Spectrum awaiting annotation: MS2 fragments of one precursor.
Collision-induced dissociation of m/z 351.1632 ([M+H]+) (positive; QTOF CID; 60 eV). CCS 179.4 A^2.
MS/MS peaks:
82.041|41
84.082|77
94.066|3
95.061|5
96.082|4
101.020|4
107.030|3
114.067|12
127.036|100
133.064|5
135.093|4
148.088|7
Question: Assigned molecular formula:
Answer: C17H20F2N4O2
Question: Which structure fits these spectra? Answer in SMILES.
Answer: COCc1n[nH]c(C2CCCCN2C(=O)Cc2ccc(F)cc2F)n1
Question: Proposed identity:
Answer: 2-(2,4-difluorophenyl)-1-{2-[3-(methoxymethyl)-1H-1,2,4-triazol-5-yl]piperidin-1-yl}ethan-1-one
